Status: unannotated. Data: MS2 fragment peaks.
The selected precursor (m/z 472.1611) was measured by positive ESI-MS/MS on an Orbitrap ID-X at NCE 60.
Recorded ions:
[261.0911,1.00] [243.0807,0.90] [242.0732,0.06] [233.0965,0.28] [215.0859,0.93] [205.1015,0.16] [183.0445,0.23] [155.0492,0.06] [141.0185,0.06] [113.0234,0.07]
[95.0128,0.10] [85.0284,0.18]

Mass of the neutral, [M+NH4]+ basis: 472.1611 - 18.0338 = 454.1273 Da
We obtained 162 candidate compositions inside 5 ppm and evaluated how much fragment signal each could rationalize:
C25H26O4S2 +0.1 ppm, 100%
C15H16F2N10O5 -0.1 ppm, 100%
C25H18N4O5 -1.0 ppm, 100%
C24H22O9 +2.0 ppm, 100%
Result: C24H22O9 (+2.0 ppm, RDBE 14). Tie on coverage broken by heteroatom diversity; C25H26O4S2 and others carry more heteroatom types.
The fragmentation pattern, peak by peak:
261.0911 C18H13O2+, loss of C6H13NO7
243.0807 C18H11O+, loss of C6H15NO8
242.0732 C18H10O+, loss of C6H16NO8
233.0965 C17H13O+, loss of C7H13NO8
215.0859 C17H11+, loss of C7H15NO9
183.0445 C12H7O2+, loss of C12H19NO7
113.0234 C5H5O3+, loss of C19H21NO6
95.0128 C5H3O2+, loss of C19H23NO7
85.0284 C4H5O2+, loss of C20H21NO7
Observed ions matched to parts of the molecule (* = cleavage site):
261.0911 *c1c(-c2ccccc2)cc(O)c(-c2ccccc2)c1O
What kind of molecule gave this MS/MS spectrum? Terphenyls
Answer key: Echoside C (C24H22O9); SMILES O=C(O)C1OC(Oc2c(-c3ccccc3)cc(O)c(-c3ccccc3)c2O)C(O)C(O)C1O
Stereochemistry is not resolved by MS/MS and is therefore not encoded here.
